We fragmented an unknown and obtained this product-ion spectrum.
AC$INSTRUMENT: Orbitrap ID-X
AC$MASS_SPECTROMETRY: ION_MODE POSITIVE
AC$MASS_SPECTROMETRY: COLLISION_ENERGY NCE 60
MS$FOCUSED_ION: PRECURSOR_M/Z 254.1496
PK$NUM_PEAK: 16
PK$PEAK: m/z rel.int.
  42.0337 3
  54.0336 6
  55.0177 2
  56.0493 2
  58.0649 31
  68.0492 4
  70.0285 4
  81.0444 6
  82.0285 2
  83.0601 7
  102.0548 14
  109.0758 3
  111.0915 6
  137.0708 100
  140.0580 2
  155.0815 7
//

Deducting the [M+H]+ adduct from the precursor gives 254.1496 - 1.0073 = 253.1423 Da.
5 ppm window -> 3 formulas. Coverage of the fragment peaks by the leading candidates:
C10H21F2N3S -0.4 ppm, 29%
C12H19N3O3 -1.3 ppm, 100%
C7H20ClN7O +2.1 ppm, 19%
Result: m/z 137.0708 explained (C7H9N2O+, C12H19N3O3); not explained (C10H21F2N3S).
Formula C12H19N3O3 matches the most product ion signal (-1.3 ppm, 5 rings plus double bonds).
Main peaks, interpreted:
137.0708 C7H9N2O+, loss of C5H11NO2
102.0548 C4H8NO2+, loss of C8H12N2O
83.0601 C4H7N2+, loss of C8H13NO3
81.0444 C4H5N2+, loss of C8H15NO3
58.0649 C3H8N+, loss of C9H12N2O3
Identified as CCc1cc(C(=O)N(CC)CCC(=O)O)n(C)n1 (molecular formula C12H19N3O3).
